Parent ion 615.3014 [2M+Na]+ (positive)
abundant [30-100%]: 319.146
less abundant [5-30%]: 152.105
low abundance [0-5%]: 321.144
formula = C15H24N2O2S
precursor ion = C30H48N4NaO4S2+
smiles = CC(CNC(=O)NC1CCCCC1CO)c1ccsc1
instrument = Bruker timsTOF Pro 2
collision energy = 60 eV
ccs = 246.0
